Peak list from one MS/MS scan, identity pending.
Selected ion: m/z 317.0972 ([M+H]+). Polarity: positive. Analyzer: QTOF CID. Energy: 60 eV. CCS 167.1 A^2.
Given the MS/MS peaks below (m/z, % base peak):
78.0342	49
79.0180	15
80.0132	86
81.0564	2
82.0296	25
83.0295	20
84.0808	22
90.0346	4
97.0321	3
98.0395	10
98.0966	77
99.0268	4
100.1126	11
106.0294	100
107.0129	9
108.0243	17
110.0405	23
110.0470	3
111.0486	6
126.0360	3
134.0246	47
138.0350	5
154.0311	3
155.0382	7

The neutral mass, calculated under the [M+H]+ assumption, is 317.0972 - 1.0073 = 316.0899 Da.
Elemental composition C13H17FN2O4S (+2.0 ppm, RDBE 6), picked from 64 formulas within 10 ppm.
Annotated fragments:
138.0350 C7H5FNO+, loss of C6H13NO3S
126.0360 C6H5FNO+, loss of C7H13NO3S
110.0405 C6H5FN+, loss of C7H13NO4S
108.0243 C6H3FN+, loss of C7H15NO4S
100.1126 C6H14N+, loss of C7H4FNO4S
98.0966 C6H12N+, loss of C7H6FNO4S
84.0808 C5H10N+, loss of C8H8FNO4S; tetrahydropyridinium (piperidine type)
Substructure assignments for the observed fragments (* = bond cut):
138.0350 *Nc1ccc(F)c(C(*)=O)c1
110.0405 *Nc1ccc(F)c(*)c1
108.0243 *Nc1ccc(F)c(*)c1
100.1126 *N1CCC(C)CC1
Our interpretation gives 2-fluoro-5-{[(4-methylpiperidin-1-yl)sulfonyl]amino}benzoic acid (C13H17FN2O4S): c1(C(=O)O)cc(NS(=O)(=O)N2CCC(C)CC2)ccc1F
